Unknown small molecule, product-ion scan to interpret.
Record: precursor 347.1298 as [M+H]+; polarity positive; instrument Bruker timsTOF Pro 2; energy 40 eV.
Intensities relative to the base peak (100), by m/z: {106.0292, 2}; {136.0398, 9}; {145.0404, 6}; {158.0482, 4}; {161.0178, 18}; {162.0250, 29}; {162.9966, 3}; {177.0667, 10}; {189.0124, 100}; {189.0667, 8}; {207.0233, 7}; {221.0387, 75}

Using [M+H]+, the arithmetic 347.1298 - 1.0073 gives 346.1225 Da for M.
Got 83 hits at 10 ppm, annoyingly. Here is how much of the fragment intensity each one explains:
C12H19FN6O3S +0.5 ppm, 100%
C11H21ClF2N4O4 +1.7 ppm, 89%
C13H12F2N10 +3.1 ppm, 75%
C11H18N6O7 -3.4 ppm, 94%
C15H18N6O2S +3.8 ppm, 100%
Coverage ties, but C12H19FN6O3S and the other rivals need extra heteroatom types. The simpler C15H18N6O2S is right (+3.8 ppm; RDBE 10).
Top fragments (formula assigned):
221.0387 C10H9N2O2S+, loss of C5H10N4
207.0233 C9H7N2O2S+, loss of C6H12N4
189.0667 C10H9N2O2+, loss of C5H10N4S
189.0124 C9H5N2OS+, loss of C6H14N4O
177.0667 C9H9N2O2+, loss of C6H10N4S
162.0250 C8H6N2S+, loss of C7H13N4O2
161.0178 C8H5N2S+, loss of C7H14N4O2
Conclusion: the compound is COC(=O)c1cccn2cc(CSc3nnnn3CC(C)C)nc12, formula C15H18N6O2S.
